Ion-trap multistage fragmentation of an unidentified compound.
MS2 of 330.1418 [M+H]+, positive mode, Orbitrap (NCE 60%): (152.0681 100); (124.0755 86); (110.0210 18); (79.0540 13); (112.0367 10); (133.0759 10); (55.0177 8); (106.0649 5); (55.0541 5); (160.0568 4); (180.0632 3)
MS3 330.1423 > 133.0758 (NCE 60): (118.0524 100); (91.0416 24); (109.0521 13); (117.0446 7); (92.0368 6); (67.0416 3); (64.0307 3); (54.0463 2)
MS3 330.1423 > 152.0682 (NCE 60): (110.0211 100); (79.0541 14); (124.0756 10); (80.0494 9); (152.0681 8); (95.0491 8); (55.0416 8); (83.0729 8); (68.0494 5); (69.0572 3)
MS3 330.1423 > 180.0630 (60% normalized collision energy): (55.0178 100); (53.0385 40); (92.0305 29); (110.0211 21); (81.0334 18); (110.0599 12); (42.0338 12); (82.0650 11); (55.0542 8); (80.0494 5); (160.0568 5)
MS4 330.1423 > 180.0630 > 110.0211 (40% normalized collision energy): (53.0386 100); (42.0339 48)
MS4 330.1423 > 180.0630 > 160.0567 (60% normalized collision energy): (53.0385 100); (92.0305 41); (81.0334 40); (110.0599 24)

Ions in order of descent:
C15H19F3N3O2+ -(C7H10F3NO2)-> C8H9N2+
C15H19F3N3O2+ -(C9H10N2O2)-> C6H9F3N+
C15H19F3N3O2+ -(C8H10N2O)-> C7H9F3NO+ -(C4H6O)-> C3H3F3N+
C15H19F3N3O2+ -(C8H10N2O)-> C7H9F3NO+ -(FH)-> C7H8F2NO+
Q: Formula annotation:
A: C15H18F3N3O2
Q: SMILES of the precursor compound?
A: CCc1ccnc(C(=O)NC2CCCN(CC(F)(F)F)C2=O)c1
